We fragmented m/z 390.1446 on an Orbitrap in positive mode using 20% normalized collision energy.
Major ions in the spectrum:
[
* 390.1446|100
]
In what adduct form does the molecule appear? [M+H]+. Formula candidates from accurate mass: C14H20F5N3O4 (-0.2 ppm), C22H19N3O4 (-0.6 ppm), C19H20FN3O5 (-3.5 ppm), C16H30Cl2FNO2S (+3.8 ppm), C20H24NO5P (-4.8 ppm); 61 CHNOPSFCl formulas within 5 ppm. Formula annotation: C22H19N3O4. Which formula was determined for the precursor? C22H20N3O4+.
